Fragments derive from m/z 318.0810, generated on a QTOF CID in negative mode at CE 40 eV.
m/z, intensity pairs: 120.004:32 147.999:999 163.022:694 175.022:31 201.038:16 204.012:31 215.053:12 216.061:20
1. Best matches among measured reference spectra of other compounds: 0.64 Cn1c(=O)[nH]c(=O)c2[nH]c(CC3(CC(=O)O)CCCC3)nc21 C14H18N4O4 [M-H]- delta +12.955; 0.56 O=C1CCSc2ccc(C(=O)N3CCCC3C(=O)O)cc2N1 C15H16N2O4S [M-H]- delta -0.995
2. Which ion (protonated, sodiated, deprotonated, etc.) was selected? [M-H]-
3. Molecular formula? C16H17NO4S
4. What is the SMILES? COc1ccc2cc(C(=O)NC(CC3CC3)C(=O)O)sc2c1
